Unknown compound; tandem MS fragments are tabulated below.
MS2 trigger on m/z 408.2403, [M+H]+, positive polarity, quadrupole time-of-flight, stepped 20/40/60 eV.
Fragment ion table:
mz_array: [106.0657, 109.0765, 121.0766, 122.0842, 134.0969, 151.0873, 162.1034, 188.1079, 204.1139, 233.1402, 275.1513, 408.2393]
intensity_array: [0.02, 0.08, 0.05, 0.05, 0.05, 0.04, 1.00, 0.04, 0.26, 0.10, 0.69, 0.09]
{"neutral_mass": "407.2321", "fragments": "275.1513 C14H19N4O2+; 233.1402 C12H17N4O+; 204.1139 C11H14N3O+; 162.1034 C9H12N3+; 134.0969 C9H12N+; 122.0842 C7H10N2+; 121.0766 C7H9N2+; 109.0765 C6H9N2+", "formula": "C23H29N5O2", "smiles": "Cc1nn(CCC#N)c(C)c1CCC(=O)NCCC(=O)N1CCCc2ccccc21"}
